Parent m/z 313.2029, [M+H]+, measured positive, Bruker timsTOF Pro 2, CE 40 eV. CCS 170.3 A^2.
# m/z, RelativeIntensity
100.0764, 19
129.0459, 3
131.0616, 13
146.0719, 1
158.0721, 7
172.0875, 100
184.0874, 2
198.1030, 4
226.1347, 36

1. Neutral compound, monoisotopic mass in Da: 312.1950
2. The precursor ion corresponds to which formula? C18H25N4O+
3. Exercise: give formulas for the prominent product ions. 226.1347 C14H16N3+; 198.1030 C12H12N3+; 172.0875 C10H10N3+; 158.0721 C9H8N3+; 131.0616 C8H7N2+; 100.0764 C5H10NO+
4. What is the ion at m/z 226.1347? C14H16N3+
5. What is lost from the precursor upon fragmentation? C4H9NO (morpholine) to 226.1347
6. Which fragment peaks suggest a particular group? 100.0764 = methylene-morpholinium
7. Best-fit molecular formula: C18H24N4O
8. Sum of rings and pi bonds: 9
9. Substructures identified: tertiary amine; benzene ring; piperidine; morpholine
10. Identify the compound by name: 2-{3-[(morpholin-4-yl)methyl]piperidin-1-yl}quinoxaline
11. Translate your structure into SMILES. c1ccc2nc(N3CCCC(CN4CCOCC4)C3)cnc2c1
